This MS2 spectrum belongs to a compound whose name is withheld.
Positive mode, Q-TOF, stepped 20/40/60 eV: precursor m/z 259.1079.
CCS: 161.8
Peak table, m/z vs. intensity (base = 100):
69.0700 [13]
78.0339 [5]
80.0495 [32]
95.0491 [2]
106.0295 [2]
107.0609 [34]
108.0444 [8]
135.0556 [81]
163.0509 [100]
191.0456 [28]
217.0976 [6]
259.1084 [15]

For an [M+H-H2O]+ ion, the uncharged species has mass 259.1079 + 17.0033 = 276.1112 Da.
Got 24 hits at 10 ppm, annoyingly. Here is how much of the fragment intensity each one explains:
C14H16N2O4 +0.7 ppm, 100%
C9H17ClN6O2 +3.8 ppm, 100%
C8H17N6O3P +4.4 ppm, 100%
Equal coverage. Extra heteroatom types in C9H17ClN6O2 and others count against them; C14H16N2O4 stands (+0.7 ppm, RDBE 8).
Fragment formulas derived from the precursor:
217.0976 C12H13N2O2+, loss of C2H2O
191.0456 C9H7N2O3+, loss of C5H8
163.0509 C8H7N2O2+, loss of C6H8O
135.0556 C7H7N2O+, loss of C7H8O2
108.0444 C6H6NO+, loss of C8H9NO2
107.0609 C6H7N2+, loss of C8H8O3
80.0495 C5H6N+, loss of C9H9NO3
78.0339 C5H4N+, loss of C9H11NO3
69.0700 C5H9+, loss of C9H6N2O3
These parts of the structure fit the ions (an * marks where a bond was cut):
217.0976 *Nc1ccc(NC(=O)CC(C)(O)C=C)cc1*
191.0456 *C(=O)Nc1ccc2c(c1)OCC(=O)N2
163.0509 *Nc1ccc2c(c1)OCC(=O)N2
108.0444 *NC(=O)CC(*)(C)C=C
Formula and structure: C14H16N2O4; C=CC(C)(O)CC(=O)Nc1ccc2c(c1)OCC(=O)N2
